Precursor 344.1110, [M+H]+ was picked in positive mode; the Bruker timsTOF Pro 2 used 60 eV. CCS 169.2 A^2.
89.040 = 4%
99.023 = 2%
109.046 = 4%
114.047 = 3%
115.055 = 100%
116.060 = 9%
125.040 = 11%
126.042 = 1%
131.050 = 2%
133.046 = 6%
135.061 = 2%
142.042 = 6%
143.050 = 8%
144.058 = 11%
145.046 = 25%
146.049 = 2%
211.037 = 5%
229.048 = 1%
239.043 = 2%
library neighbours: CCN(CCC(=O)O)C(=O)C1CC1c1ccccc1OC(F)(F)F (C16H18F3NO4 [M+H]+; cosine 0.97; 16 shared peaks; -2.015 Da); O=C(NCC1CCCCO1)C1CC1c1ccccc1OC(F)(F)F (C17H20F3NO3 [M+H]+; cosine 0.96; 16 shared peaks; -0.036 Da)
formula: C16H16F3NO4
fragments: 211.037 C11H6F3O+, 145.046 C7H7F2O+, 143.050 C10H7O+, 125.040 C7H6FO+
smiles: O=C(NC1(C(=O)O)CCC1)C1CC1c1ccccc1OC(F)(F)F
